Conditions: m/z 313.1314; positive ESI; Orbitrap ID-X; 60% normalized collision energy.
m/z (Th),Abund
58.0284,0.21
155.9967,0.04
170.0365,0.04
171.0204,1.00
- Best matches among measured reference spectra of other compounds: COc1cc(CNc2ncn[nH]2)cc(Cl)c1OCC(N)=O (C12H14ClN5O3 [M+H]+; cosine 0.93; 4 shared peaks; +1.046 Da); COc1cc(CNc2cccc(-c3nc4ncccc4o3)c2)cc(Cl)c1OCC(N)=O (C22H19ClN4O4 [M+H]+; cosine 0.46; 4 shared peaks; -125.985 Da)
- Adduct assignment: [M+H]+
- Formulas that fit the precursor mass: C15H21ClN2O3 (+0.2 ppm), C8H21ClN8OS (-2.0 ppm), C11H22F2N4S2 (-4.1 ppm); 18 CHNOPSFCl formulas within 5 ppm
- Proposed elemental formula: C15H21ClN2O3
- Determine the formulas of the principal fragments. 171.0204 C8H8ClO2+, 170.0365 C8H9ClNO+, 155.9967 C7H5ClO2+, 58.0284 C2H4NO+
- Does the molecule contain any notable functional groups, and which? amide; methoxy; secondary amine; benzene ring; aryl chloride
- Suggested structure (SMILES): COc1cc(CNC2CCCC2)cc(Cl)c1OCC(N)=O
